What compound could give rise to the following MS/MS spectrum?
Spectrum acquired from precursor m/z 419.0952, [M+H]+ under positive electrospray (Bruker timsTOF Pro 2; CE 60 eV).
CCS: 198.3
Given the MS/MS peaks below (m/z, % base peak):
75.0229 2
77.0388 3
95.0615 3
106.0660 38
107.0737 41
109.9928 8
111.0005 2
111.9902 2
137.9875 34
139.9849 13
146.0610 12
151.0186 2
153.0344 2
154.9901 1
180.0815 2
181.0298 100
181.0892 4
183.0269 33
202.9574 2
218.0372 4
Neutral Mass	418.0866
Fragments	146.0610 C9H8NO+; 107.0737 C7H9N+; 106.0660 C7H8N+
Formula	C19H19ClN4O3S
Groups	amide, aniline nitrogen, sulfonamide, benzene ring, pyrazole, aryl chloride
Name	2-chloro-5-[methyl(phenyl)sulfamoyl]-N-[2-(1H-pyrazol-1-yl)ethyl]benzamide
Smiles	CN(c1ccccc1)S(=O)(=O)c1ccc(Cl)c(C(=O)NCCn2cccn2)c1
